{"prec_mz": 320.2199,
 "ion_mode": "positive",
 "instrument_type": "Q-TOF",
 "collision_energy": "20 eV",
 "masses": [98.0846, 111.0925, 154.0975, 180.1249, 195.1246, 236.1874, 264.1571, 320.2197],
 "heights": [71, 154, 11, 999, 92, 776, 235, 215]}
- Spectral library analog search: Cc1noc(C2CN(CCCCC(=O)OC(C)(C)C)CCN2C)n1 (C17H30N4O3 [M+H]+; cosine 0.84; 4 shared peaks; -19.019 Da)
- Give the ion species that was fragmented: [M+H]+
- Possible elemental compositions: C15H25N7O (+1.8 ppm), C14H30ClN5O (-4.0 ppm), C20H27F2N (+4.6 ppm), C17H31F2NS (-6.0 ppm), C17H34ClNS (+8.1 ppm); 13 CHNOPSFCl formulas within 10 ppm
- What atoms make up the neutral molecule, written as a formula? C15H25N7O
- Note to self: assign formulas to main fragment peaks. 264.1571 C11H18N7O+; 236.1874 C12H22N5+; 180.1249 C8H14N5+
- Rings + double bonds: 7
- Which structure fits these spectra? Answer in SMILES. Cc1noc(C2CN(Cc3ncnn3C(C)(C)C)CCN2C)n1
